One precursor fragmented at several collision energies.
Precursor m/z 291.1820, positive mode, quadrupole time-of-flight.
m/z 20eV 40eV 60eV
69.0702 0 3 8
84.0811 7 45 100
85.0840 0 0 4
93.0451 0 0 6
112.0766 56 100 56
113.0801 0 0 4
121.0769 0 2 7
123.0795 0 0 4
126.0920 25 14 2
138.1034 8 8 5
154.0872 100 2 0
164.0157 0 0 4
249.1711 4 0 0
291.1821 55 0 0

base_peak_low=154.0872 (C8H12NO2+); base_peak_high=84.0811 (C5H10N+)
1. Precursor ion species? [M+H]+
2. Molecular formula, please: C15H22N4O2
3. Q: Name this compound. 1-acetyl-N-[3-(propan-2-yl)pyrazin-2-yl]piperidine-3-carboxamide
4. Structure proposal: CC(=O)N1CCCC(C(=O)Nc2nccnc2C(C)C)C1
